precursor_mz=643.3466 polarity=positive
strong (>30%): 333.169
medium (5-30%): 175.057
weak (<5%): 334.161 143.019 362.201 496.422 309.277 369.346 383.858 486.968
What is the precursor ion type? [2M+Na]+
Monoisotopic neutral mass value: 310.1794
Formula: C18H22N4O
The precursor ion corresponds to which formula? C36H44N8NaO2+
SMILES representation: Cn1cc(NC(=O)N2CC3CCCCC32c2ccccc2)cn1
Instrument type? Bruker timsTOF Pro 2
CE: 60 eV
Collision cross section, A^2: 295.3
